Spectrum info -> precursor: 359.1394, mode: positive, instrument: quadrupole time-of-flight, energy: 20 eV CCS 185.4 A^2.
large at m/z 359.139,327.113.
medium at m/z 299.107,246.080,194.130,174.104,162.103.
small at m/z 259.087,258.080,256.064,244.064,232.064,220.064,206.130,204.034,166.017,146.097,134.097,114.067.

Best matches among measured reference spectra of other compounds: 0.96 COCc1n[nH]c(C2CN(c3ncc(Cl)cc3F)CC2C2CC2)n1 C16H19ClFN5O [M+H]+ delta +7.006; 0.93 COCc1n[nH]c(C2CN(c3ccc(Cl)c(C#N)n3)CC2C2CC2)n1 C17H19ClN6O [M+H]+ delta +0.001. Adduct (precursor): [M+H]+. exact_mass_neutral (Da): 358.1309. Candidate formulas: C17H21F3N2OS (-1.5 ppm), C14H28ClFN2OS2 (+1.6 ppm), C17H19ClN6O (+3.5 ppm), C16H19N6O2P (+3.9 ppm); 92 CHNOPSFCl formulas within 10 ppm. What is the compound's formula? C17H19ClN6O. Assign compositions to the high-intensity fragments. 327.113 C16H16ClN6+; 246.080 C13H13ClN3+; 206.130 C11H16N3O+; 194.130 C10H16N3O+; 162.103 C9H12N3+. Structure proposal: C(#N)c1cnc(N2CC(c3nc(COC)n[nH]3)C(C3CC3)C2)c(Cl)c1.
